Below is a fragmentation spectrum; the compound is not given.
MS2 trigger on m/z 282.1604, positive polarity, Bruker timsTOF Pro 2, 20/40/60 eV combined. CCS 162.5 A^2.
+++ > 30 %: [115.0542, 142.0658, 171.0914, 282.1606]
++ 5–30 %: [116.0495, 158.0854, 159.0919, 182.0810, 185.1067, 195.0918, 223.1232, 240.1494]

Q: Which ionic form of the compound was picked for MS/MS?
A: [M+H-H2O]+
Q: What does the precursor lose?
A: C2H2O (ketene) to 240.1494
Q: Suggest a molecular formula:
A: C17H21N3O2
Q: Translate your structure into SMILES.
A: CC(=O)NC1CCCN(c2nc3ccccc3cc2CO)C1
